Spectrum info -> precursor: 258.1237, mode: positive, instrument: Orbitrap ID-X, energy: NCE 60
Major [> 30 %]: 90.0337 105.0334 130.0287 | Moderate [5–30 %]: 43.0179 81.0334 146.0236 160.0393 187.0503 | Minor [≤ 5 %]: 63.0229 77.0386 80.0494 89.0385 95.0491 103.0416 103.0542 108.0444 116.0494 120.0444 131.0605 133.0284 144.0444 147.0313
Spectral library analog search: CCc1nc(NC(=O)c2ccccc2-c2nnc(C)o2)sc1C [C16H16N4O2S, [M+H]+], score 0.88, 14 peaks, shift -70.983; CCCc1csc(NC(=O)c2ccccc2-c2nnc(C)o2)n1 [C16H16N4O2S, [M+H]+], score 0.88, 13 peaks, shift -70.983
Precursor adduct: [M+H]+
Provide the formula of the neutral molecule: C14H15N3O2
Name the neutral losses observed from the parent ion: C4H9N (pyrrolidine) to 187.0503
Contained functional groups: amide, benzene ring, pyrrolidine
What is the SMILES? Cc1nnc(-c2ccccc2C(=O)N2CCCC2)o1
